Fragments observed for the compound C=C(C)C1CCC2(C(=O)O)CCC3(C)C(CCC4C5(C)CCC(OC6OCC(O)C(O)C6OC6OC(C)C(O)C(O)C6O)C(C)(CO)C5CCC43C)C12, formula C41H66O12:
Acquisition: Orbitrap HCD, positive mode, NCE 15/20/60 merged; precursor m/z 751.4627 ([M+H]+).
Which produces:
> 30 %: 85.0282	437.3427	95.0854	71.0490	129.0545	177.1639	279.1083	81.0697	121.1011	107.0854	203.1798	115.0388
